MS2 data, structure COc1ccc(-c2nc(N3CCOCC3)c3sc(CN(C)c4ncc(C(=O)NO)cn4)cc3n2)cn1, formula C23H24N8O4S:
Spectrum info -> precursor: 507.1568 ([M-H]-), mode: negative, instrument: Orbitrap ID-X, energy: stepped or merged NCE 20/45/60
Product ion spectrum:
mass	height %
57.993	38
108.020	4
108.056	4
136.051	3
149.046	4
151.026	3
166.049	13
283.065	4
341.106	5
507.155	100
